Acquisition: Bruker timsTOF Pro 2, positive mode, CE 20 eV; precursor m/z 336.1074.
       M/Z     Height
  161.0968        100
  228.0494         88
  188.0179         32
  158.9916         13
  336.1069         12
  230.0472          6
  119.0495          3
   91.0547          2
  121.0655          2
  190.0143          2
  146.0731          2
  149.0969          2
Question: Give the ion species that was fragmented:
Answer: [M+H]+
Question: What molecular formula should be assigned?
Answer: C17H18FNO3S
Question: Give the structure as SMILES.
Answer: c1(S(=O)(=O)N2CCC(c3ccccc3OC)C2)ccccc1F
